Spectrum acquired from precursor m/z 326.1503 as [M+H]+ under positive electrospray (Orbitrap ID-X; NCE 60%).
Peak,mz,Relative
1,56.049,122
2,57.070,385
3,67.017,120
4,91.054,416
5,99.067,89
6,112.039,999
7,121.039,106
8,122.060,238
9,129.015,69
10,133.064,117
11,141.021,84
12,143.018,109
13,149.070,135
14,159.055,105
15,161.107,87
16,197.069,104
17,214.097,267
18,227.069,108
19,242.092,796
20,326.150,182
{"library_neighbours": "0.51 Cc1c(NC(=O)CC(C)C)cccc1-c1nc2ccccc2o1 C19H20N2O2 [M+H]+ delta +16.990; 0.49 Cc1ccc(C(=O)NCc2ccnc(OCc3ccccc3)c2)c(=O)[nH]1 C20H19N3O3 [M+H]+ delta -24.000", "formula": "C18H19N3O3", "fragments": "242.092 C13H12N3O2+; 91.054 C7H7+; 57.070 C4H9+", "rdbe": "11", "smiles": "Cc1cc(NC(=O)CC(C)C)cc(-c2nc3ncccc3o2)c1O"}
